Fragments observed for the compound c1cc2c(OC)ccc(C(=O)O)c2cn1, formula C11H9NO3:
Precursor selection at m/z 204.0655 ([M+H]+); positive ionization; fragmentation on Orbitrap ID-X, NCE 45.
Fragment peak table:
144.0443, 15 C9H6NO+ / 161.0469, 85 C9H7NO2+ / 186.0549, 4 C11H8NO2+ / 189.0418, 100 C10H7NO3+ / 204.0653, 19 C11H10NO3+
